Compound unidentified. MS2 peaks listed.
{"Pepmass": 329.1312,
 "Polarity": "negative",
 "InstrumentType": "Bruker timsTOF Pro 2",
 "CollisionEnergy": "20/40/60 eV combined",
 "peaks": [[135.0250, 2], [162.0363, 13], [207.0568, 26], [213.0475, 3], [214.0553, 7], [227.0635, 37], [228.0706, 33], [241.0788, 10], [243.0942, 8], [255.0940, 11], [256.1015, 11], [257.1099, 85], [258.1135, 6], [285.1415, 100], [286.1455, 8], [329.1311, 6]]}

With [M-H]- as the ion type, we get M = 329.1312 + 1.0073 = 330.1385.
Of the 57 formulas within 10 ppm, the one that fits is C18H19FN2O3 (+1.5 ppm, RDBE 10).
Top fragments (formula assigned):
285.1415 C17H18FN2O-, loss of carbon dioxide (CO2)
257.1099 C15H14FN2O-, loss of C3H4O2
256.1015 C15H13FN2O-, loss of C3H5O2
255.0940 C15H12FN2O-, loss of C3H6O2
243.0942 C14H12FN2O-, loss of C4H6O2
241.0788 C14H10FN2O-, loss of C4H8O2
228.0706 C13H9FN2O-, loss of C5H9O2
227.0635 C13H8FN2O-, loss of C5H10O2
214.0553 C12H7FN2O-, loss of C6H11O2
Annotation: CCOc1ccc(C=Cc2ncc(C(=O)O)c(C(C)C)n2)cc1F, C18H19FN2O3
Stereo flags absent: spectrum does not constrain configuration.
